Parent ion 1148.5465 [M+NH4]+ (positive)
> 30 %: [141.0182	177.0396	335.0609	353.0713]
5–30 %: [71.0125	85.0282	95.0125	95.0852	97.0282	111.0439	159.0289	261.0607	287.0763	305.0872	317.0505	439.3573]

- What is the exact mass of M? 1130.5145
- Anyone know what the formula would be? C54H82O25
- Which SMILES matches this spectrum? CC1OC(OC2C(OC3C(OC4C(OC5CCC6(C)C(CCC7(C)C6CC=C6C8CC(C)(C(=O)O)CCC8(C)CCC67C)C5(C)C)OC(C(=O)O)C(O)C4O)OC(C(=O)O)C(O)C3O)OC(C(=O)O)C(O)C2O)C(O)C(O)C1O
- Which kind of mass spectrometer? Orbitrap ID-X
- CE: NCE 15/20/60 merged
